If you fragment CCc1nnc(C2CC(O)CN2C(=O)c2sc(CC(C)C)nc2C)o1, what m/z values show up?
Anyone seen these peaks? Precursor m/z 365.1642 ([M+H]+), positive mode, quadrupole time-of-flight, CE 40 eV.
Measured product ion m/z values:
140.017, 0.06 (C6H6NOS+) | 154.069, 0.50 (C8H12NS+) | 182.064, 1.00 (C9H12NOS+) | 225.070, 0.05 (C10H13N2O2S+) | 267.117, 0.02 (C13H19N2O2S+)
Ion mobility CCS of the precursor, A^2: 187.6
